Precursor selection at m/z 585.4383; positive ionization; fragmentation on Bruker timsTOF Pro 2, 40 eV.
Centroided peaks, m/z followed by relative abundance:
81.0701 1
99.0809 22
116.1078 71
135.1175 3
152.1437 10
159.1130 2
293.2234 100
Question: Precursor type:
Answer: [2M+H]+
Question: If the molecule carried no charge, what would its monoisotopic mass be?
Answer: 292.2151
Question: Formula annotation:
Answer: C17H28N2O2
Question: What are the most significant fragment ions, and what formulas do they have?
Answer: 293.2234 C17H29N2O2+, 116.1078 C6H14NO+, 99.0809 C6H11O+
Question: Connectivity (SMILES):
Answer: O=C(NCC1CCOCC1)NC1CC2CC1C1CCCC21
Question: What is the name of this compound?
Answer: 1-[(oxan-4-yl)methyl]-3-{tricyclo[5.2.1.0,2,6]decan-8-yl}urea
